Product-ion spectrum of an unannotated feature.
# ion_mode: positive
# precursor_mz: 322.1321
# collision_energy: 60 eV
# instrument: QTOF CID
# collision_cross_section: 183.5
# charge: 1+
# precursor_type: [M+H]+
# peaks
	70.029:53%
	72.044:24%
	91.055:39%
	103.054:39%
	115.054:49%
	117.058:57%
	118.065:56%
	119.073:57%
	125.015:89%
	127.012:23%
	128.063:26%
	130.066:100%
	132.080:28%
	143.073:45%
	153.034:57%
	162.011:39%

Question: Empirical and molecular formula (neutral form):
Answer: C16H20ClN3O2
Question: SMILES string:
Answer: O=C(NC1C2CNCC21)N1CCOC(c2ccc(Cl)cc2)C1
